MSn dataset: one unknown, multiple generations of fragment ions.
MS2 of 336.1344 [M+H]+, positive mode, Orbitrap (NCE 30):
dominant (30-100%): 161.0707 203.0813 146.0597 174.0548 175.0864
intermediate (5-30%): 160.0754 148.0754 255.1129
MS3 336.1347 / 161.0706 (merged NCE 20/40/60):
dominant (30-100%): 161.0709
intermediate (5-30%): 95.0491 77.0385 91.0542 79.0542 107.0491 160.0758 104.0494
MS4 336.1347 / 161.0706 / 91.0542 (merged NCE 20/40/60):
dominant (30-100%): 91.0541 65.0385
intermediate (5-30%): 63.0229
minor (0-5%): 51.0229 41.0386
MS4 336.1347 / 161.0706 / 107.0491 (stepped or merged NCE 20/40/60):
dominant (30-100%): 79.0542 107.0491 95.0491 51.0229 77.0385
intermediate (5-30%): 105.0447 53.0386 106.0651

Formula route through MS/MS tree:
C19H18N3O3+, minus C10H9NO2 gives C9H9N2O+, minus C2H2N2O gives C7H7+
C19H18N3O3+, minus C10H9NO2 gives C9H9N2O+, minus C2H2N2 gives C7H7O+
Proposed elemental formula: C19H17N3O3. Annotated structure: COc1ccccc1-c1cc(CNc2nc3cc(C)ccc3o2)on1.
